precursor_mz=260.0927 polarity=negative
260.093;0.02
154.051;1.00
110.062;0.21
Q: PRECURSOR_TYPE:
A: [M-H]-
Q: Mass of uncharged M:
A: 261.1001
Q: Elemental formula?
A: C14H15NO4
Q: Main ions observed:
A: 154.051 C7H8NO3-; 110.062 C6H8NO-
Q: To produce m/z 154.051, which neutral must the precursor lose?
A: C7H6O
Q: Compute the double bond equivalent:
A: 8
Q: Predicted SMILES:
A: C1c2ccccc2OCCN1C(=O)C1CC1C(=O)O
Q: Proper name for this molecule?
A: 2-(2,3,4,5-tetrahydro-1,4-benzoxazepine-4-carbonyl)cyclopropane-1-carboxylic acid
Q: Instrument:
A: Bruker timsTOF Pro 2
Q: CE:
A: 20 eV
Q: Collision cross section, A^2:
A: 161.9
